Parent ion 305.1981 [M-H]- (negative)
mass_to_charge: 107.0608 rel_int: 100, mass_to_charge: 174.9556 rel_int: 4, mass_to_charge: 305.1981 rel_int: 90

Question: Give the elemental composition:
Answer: C16H26N4O2
Question: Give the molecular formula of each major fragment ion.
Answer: 107.0608 C6H7N2-
Question: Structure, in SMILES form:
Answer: Cc1nc2c([nH]1)CC(C(=O)NCCCN1CCOCC1)CC2
Question: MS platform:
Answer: Orbitrap ID-X
Question: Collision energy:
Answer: stepped or merged NCE 20/45/60
